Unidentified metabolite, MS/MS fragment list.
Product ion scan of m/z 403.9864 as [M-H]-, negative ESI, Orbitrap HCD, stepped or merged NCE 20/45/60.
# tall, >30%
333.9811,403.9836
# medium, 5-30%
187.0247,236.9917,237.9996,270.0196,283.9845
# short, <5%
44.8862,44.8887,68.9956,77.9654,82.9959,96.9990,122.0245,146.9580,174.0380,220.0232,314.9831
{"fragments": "237.9996 C10H8NO2S2-, 236.9917 C10H7NO2S2-, 82.9959 C4H3S-", "formula": "C13H9F6NO3S2", "rdbe": "7", "smiles": "O=S(=O)(Nc1ccc(C(O)(C(F)(F)F)C(F)(F)F)cc1)c1cccs1"}
